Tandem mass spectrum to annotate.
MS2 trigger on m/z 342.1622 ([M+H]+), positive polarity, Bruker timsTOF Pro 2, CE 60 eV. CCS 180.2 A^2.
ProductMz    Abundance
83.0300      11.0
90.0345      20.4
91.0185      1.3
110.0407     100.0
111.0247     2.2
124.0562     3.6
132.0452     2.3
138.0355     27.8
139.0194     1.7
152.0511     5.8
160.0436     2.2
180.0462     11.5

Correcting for [M+H]+, the parent compound comes out at 342.1622 - 1.0073 = 341.1549 Da.
We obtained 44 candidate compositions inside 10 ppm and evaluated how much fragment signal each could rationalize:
C16H21F2N3O3 -0.5 ppm, 100%
C17H25FNO3P -2.0 ppm, 100%
C18H25ClFNO2 -2.5 ppm, 99%
C19H20FN3O2 +2.8 ppm, 100%
C16H24FN3O2S -7.0 ppm, 100%
NOTE: C19H20FN3O2 and C16H21F2N3O3 tie on coverage -> reporting C19H20FN3O2 (+2.8 ppm, RDBE 11)
Which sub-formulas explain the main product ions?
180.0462 C9H7FNO2+, loss of C10H14N2
152.0511 C8H7FNO+, loss of C11H14N2O
138.0355 C7H5FNO+, loss of C12H16N2O
124.0562 C7H7FN+, loss of C12H14N2O2
110.0407 C6H5FN+, loss of C13H16N2O2
Confirmed: c1cccc(NC2CCN(C(=O)c3ccc(F)c(NC(C)=O)c3)C2)c1 (C19H20FN3O2).
